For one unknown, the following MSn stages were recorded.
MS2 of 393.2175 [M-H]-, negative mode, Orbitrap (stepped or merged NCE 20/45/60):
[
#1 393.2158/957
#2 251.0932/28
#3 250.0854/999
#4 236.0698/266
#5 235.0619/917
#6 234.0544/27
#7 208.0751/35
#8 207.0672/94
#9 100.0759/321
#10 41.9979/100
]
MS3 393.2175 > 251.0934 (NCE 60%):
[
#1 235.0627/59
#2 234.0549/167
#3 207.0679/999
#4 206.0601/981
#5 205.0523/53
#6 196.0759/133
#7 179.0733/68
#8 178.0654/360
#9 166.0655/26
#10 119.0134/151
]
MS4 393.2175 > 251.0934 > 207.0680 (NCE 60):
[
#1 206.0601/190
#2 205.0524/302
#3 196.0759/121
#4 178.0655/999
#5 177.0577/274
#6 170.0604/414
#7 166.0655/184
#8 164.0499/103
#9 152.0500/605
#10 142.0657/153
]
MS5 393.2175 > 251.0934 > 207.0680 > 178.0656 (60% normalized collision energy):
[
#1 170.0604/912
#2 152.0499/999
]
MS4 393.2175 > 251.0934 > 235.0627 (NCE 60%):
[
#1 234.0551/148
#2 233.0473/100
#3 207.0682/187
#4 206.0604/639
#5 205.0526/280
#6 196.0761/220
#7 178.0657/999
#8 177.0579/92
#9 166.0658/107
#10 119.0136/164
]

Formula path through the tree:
C24H29N2O3- -(C8H16NO)-> C16H13NO2- -(C2H4O)-> C14H9NO- -(CHO)-> C13H8N-
C24H29N2O3- -(C8H16NO)-> C16H13NO2- -(CH4)-> C15H9NO2-
1. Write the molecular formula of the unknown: C24H30N2O3
2. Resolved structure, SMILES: CCOc1ccc(C(CNC(=O)CC(C)C)c2c[nH]c3ccccc23)cc1OC
